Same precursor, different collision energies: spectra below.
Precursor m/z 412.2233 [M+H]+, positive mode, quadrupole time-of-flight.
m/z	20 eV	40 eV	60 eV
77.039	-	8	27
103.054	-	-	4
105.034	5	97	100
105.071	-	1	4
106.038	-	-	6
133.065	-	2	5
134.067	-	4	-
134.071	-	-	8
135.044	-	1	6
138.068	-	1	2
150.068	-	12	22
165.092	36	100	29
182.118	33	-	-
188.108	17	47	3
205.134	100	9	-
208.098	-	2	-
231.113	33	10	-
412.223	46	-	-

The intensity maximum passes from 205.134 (C12H17N2O+) at low energy to 105.034 (C7H5O+) at high energy.
Question: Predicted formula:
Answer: C23H29N3O4
Question: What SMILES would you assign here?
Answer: N(C(=O)NCCc1ccc(OC)c(OC)c1)C1CCN(C(=O)c2ccccc2)CC1
Question: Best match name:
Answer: 1-(1-benzoylpiperidin-4-yl)-3-[2-(3,4-dimethoxyphenyl)ethyl]urea
